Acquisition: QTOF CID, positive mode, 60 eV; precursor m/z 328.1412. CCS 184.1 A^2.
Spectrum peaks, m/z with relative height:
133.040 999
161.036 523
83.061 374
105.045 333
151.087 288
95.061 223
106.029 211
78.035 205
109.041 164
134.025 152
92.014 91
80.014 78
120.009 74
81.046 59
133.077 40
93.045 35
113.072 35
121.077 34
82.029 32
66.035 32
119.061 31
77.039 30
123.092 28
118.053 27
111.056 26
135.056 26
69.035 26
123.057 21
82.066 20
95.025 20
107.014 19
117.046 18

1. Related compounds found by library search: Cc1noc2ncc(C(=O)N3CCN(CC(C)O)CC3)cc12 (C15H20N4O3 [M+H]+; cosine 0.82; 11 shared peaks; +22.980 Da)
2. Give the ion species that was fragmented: [M+H]+
3. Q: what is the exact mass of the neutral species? 327.1331
4. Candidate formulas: C15H25Cl2F2N (+2.2 ppm), C16H17N5O3 (+2.4 ppm), C11H17F4N5O2 (+6.4 ppm), C13H21N5O3S (-7.9 ppm); 42 CHNOPSFCl formulas within 10 ppm
5. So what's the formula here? C16H17N5O3
6. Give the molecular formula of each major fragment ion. 161.036 C8H5N2O2+, 151.087 C8H11N2O+, 133.040 C7H5N2O+, 106.029 C6H4NO+, 105.045 C6H5N2+, 95.061 C5H7N2+, 83.061 C4H7N2+, 78.035 C5H4N+
7. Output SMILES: Cc1noc2ncc(C(=O)NC3CCOC3c3ccnn3C)cc12
